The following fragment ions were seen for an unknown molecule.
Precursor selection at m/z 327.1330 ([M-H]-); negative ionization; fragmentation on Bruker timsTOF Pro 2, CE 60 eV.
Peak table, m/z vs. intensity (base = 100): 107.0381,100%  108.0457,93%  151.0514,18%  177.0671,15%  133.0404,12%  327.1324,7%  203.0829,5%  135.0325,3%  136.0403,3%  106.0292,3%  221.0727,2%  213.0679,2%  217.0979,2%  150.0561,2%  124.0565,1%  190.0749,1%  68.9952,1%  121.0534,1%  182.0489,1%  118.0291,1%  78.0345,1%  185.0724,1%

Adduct [M-H]- -> M = 327.1330 + 1.0073 = 328.1403 Da
formula_candidates=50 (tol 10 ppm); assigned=C16H19F3N2O2; error=+1.3 ppm; rdbe=7
Interpretation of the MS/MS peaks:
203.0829 C11H11N2O2-, loss of C5H7F3
177.0671 C9H9N2O2-, loss of C7H9F3
151.0514 C7H7N2O2-, loss of C9H11F3
133.0404 C7H5N2O-, loss of C9H13F3O
108.0457 C6H6NO-, loss of C10H12F3NO
107.0381 C6H5NO-, loss of C10H13F3NO
Interpreted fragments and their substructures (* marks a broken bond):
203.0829 *C1CCC(*)N1C(=O)c1cncc(C)c1O
151.0514 *N(*)C(=O)c1cncc(C)c1O
108.0457 *c1cncc(C)c1O
107.0381 *c1cncc(C)c1O
The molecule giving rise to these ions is Cc1cncc(C(=O)N2C3CCC2CC(CC(F)(F)F)C3)c1O (C16H19F3N2O2).
